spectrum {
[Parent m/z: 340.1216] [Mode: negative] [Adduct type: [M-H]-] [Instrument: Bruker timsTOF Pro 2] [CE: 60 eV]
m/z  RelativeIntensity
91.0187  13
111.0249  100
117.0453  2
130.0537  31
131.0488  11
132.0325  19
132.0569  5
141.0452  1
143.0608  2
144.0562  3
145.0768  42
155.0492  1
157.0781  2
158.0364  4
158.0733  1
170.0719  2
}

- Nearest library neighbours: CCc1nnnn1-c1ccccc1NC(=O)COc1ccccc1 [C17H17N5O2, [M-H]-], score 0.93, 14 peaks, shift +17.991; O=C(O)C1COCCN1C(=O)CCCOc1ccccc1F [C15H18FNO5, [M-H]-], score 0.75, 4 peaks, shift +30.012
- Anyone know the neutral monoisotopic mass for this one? 341.1288
- Which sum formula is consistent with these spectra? C17H16FN5O2
- Major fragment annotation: 144.0562 C8H6N3-; 111.0249 C6H4FO-; 91.0187 C6H3O-
- Assigned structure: CCc1nnnn1-c1ccccc1NC(=O)COc1ccccc1F
